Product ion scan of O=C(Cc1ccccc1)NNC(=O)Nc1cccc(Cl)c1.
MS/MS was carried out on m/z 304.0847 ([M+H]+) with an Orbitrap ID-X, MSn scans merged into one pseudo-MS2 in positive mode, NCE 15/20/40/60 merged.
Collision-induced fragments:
strong (>30%): 91.0540 [C7H7+] 151.0864 [C8H11N2O+]
medium (5-30%): 133.0759 [C8H9N2+] 128.0259 [C6H7ClN+] 65.0384 134.0599 [C8H8NO+] 93.0571 [C6H7N+] 186.0428 [C7H9ClN3O+] 106.0649 [C7H8N+]
weak (<5%): 177.0658 [C9H9N2O2+] 79.0540 [C6H7+]
